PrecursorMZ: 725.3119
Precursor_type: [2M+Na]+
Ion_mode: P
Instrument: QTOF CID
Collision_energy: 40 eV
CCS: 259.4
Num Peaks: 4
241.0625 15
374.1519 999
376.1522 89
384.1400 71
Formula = C17H25N3O3S
Precursor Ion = C34H50N6NaO6S2+
Smiles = CCS(=O)(=O)N1CCC(NC(=O)N2CCc3ccccc3C2)CC1
